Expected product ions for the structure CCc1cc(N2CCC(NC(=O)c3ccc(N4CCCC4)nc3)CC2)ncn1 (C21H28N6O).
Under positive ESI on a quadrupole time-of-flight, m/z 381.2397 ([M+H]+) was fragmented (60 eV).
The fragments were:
strong (>30%): 175.087 [C10H11N2O+]
medium (5-30%): 70.066 [C4H8N+] 120.082 136.088 [C7H10N3+]
weak (<5%): 78.035 [C5H4N+] 130.066 [C9H8N+] 132.069 [C8H8N2+] 147.093 [C9H11N2+]
